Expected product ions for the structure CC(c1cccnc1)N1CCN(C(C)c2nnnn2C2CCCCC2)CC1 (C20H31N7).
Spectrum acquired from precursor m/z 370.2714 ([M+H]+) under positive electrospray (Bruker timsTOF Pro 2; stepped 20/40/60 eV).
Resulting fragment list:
78.034 2 C5H4N+
84.081 5 C5H10N+
106.065 35 C7H8N+
108.081 12 C7H10N+
113.108 15 C6H13N2+
218.166 100 C13H20N3+
370.271 5 C20H32N7+
